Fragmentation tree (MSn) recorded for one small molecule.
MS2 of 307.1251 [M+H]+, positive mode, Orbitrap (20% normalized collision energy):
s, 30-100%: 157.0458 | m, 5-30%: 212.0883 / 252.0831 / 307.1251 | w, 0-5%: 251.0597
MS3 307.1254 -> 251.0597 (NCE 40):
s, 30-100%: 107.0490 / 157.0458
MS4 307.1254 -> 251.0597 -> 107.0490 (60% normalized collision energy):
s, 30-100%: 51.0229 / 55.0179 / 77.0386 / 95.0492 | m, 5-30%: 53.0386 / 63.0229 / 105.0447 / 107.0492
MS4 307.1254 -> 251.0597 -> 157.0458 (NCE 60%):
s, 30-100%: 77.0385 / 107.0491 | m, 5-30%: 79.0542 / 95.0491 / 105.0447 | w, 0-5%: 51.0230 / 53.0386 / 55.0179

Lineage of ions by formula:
C16H17F2N2O2+ -(CH9FO)-> C15H8FN2O+ -(C8HFN2)-> C7H7O+
What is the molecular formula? C16H16F2N2O2
Structural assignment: N1(Cc2ccc(OC(F)F)cc2)CC(Oc2ccncc2)C1
